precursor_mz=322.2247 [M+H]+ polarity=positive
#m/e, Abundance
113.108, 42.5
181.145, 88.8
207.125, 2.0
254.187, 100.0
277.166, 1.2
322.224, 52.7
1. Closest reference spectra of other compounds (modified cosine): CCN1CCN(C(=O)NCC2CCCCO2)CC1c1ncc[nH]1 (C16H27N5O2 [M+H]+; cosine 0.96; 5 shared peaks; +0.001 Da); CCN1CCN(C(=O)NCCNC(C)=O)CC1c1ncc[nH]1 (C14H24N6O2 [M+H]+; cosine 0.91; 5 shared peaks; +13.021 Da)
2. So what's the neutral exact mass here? 321.2165
3. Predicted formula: C16H27N5O2
4. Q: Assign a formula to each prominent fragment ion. 254.187 C13H24N3O2+, 181.145 C9H17N4+, 113.108 C6H13N2+
5. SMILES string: CCN1CCN(C(=O)NCCC2CCCO2)CC1c1ncc[nH]1
6. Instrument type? Bruker timsTOF Pro 2
7. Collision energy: 20 eV
8. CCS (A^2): 177.8
